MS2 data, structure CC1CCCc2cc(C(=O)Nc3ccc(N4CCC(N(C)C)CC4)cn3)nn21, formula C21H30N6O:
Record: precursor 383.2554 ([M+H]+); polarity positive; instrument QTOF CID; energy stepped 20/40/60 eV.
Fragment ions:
LARGE [>30%] at m/z 163.0870 [C9H11N2O+] 383.2564 [C21H31N6O+].
MEDIUM [5-30%] at m/z 338.1983 [C19H24N5O+] 365.2458 [C21H29N6+].
SMALL [<5%] at m/z 91.0547 133.0768 [C8H9N2+] 159.0923 [C10H11N2+] 176.1185 [C10H14N3+] 320.1874 [C19H22N5+].
Collision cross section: 206.8
